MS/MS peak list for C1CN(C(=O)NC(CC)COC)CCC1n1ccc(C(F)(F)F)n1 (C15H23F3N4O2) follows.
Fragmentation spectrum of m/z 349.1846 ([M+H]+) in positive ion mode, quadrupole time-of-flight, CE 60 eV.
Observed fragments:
65.0389 12 C5H5+
67.0544 58 C5H7+
82.0290 3 C4H4NO+
82.0652 13 C5H8N+
84.0808 100 C5H10N+
92.0506 3
101.0201 4
110.0603 2 C6H8NO+
117.0265 77
127.0865 6 C6H11N2O+
137.0328 37 C4H4F3N2+
149.0325 21 C5H4F3N2+
203.0800 4 C9H10F3N2+
